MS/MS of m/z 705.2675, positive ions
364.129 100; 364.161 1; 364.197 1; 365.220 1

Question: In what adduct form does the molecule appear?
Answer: [2M+Na]+
Question: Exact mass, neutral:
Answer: 341.1394
Question: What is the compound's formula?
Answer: C17H24ClNO4
Question: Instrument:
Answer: Bruker timsTOF Pro 2
Question: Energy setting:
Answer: stepped 20/40/60 eV
Question: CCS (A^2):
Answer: 259.2
